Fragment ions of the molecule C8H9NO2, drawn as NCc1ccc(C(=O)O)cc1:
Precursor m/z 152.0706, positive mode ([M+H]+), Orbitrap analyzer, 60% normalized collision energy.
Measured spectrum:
Weak, below 5%: m/z 135.044 65.038 55.018 53.039
Medium, 5-30%: m/z 79.054 77.038
Strong, above 30% of base peak: m/z 107.049 95.049
